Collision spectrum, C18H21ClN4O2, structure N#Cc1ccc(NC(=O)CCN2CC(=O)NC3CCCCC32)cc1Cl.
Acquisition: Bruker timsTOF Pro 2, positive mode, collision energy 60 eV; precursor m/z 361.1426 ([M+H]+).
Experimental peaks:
idx & Peak m/z & abundance \\
1 & 167.1187 & 20 \\
2 & 139.1236 & 100 \\
3 & 122.0970 & 24 \\
4 & 112.1128 & 3 \\
5 & 110.0968 & 70 \\
6 & 108.0814 & 4 \\
7 & 98.0969 & 24 \\
8 & 96.0810 & 40 \\
9 & 95.0860 & 2 \\
10 & 94.0655 & 3 \\
11 & 81.0702 & 28 \\
12 & 80.0499 & 2 \\
13 & 79.0545 & 14 \\
14 & 77.0387 & 4 \\
15 & 71.0604 & 6 \\
